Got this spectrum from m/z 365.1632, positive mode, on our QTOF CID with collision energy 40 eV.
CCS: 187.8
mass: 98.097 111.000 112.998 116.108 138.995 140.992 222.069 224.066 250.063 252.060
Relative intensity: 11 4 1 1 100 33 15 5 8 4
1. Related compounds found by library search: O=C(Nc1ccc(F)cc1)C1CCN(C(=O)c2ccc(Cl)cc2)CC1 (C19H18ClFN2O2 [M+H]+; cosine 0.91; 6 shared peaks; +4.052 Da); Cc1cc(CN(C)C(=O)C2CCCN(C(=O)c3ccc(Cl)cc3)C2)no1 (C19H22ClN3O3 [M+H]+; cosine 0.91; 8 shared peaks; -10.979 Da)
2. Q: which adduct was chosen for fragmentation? [M+H]+
3. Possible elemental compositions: C16H28O7S (+1.0 ppm), C19H25ClN2O3 (+1.5 ppm), C14H25ClF4N2O2 (+5.1 ppm), C15H21ClN8O (+8.9 ppm); 80 CHNOPSFCl formulas within 10 ppm
4. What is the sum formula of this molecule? C19H25ClN2O3
5. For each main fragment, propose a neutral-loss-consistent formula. 250.063 C13H13ClNO2+; 222.069 C12H13ClNO+; 138.995 C7H4ClO+; 111.000 C6H4Cl+; 98.097 C6H12N+
6. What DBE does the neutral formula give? 8
7. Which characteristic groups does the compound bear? amide, alcohol, benzene ring, piperidine, aryl chloride
8. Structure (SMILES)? CC1(O)CCCN(C(=O)C2CCCN(C(=O)c3ccc(Cl)cc3)C2)C1
